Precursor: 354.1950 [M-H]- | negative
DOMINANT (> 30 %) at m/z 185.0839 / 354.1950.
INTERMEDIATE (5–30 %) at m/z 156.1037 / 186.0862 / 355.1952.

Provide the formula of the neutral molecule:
C19H25N5O2
Give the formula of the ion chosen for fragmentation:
C19H24N5O2-
From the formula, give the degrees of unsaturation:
10
Deduced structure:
Cc1cc(NCCC(=O)N2CC(C)OC(C)C2)nc(-c2ccncc2)n1
Instrument:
Bruker timsTOF Pro 2
Energy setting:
stepped 20/40/60 eV
CCS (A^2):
188.2
